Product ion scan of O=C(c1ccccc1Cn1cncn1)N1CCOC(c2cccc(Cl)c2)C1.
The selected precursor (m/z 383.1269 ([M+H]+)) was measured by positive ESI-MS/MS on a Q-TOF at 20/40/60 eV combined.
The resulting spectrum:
**DOMINANT, >30%** 91.055 [C7H7+], 186.066 [C10H8N3O+], 314.095 [C18H17ClNO2+]
**INTERMEDIATE, 5-30%** 104.050 [C7H6N+], 119.050 [C8H7O+], 132.045 [C8H6NO+], 159.056, 160.076 [C10H10NO+], 383.128 [C20H20ClN4O2+]
**MINOR, <5%** 77.039 [C6H5+], 116.051 [C8H6N+]
Collision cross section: 184.1
